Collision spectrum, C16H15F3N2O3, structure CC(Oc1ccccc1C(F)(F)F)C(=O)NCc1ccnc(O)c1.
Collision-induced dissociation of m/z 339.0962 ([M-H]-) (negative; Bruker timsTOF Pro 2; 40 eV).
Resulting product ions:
Strong (>30%)	161.022 [C7H4F3O-]
Medium (5-30%)	121.041 [C6H5N2O-]
Weak (<5%)	94.029 [C5H4NO-]
Ion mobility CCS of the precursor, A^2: 171.4
